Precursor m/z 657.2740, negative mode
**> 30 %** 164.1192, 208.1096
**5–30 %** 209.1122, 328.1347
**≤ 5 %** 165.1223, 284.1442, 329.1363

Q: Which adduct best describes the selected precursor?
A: [2M-H]-
Q: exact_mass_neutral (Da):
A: 329.1409
Q: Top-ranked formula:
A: C14H23N3O4S
Q: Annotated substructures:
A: carboxylic acid; sulfonamide; piperidine; imidazole
Q: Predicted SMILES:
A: Cc1nc(C2CCCN(S(=O)(=O)CC(C)C)C2)[nH]c1C(=O)O
Q: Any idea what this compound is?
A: 4-methyl-2-[1-(2-methylpropanesulfonyl)piperidin-3-yl]-1H-imidazole-5-carboxylic acid
Q: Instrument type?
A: Bruker timsTOF Pro 2
Q: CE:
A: 60 eV
Q: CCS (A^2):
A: 250.7
